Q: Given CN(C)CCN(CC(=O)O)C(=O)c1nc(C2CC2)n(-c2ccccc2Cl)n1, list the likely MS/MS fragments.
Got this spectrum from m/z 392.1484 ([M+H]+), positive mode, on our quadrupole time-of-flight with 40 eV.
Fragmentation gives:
246.044	100
303.101	98
347.092	22
319.097	9
289.086	9
151.007	8
290.073	8
264.055	6
179.002	5
